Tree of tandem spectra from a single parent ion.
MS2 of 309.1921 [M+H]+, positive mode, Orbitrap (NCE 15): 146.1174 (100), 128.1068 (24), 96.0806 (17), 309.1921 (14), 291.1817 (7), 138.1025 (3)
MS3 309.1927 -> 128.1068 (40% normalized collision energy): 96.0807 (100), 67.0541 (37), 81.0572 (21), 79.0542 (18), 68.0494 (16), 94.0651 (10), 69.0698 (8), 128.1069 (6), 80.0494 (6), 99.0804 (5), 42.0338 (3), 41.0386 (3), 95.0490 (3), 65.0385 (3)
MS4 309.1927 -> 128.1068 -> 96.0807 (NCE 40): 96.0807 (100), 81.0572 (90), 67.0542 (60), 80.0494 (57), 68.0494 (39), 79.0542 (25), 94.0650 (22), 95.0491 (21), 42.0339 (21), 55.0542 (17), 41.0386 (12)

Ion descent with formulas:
C15H25N4O3+ -(C8H11N3O2)-> C7H14NO+ -(CH4O)-> C6H10N+
Formula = C15H24N4O3
Smiles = COCC1(O)CCN(C(=O)NC2CCc3[nH]ncc3C2)CC1
